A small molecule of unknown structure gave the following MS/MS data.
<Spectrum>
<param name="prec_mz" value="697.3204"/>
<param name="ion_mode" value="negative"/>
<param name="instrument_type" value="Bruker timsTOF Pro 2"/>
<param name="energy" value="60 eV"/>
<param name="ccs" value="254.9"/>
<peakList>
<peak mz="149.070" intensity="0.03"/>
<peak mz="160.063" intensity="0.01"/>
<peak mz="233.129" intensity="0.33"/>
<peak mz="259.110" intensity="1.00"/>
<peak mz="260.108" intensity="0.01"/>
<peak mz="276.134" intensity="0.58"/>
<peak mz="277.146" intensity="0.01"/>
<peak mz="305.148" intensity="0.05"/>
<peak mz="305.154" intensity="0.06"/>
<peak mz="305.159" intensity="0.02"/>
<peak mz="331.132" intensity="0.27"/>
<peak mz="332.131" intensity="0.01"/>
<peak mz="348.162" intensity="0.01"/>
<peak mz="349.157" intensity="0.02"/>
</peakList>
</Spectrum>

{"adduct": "[2M-H]-", "fragments": "276.134 C14H18N3O3-; 259.110 C14H15N2O3-; 233.129 C13H17N2O2-; 149.070 C8H9N2O-", "formula": "C17H23N3O5", "smiles": "NC(=O)NCc1ccc(C(=O)N(CCC(=O)O)CC2CCCO2)cc1"}
